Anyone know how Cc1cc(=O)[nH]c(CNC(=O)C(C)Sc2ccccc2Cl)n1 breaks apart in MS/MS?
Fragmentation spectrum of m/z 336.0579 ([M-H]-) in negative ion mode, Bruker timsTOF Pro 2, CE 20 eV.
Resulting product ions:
Major (over 30%): m/z 136.051 [C6H6N3O-]; 138.067 [C6H8N3O-]; 142.972 [C6H4ClS-]; 336.057 [C15H15ClN3O2S-]
Moderate (5 to 30%): m/z 192.077 [C9H10N3O2-]; 300.081 [C15H14N3O2S-]
Minor (up to 5%): m/z 109.040 [C5H5N2O-]; 248.060
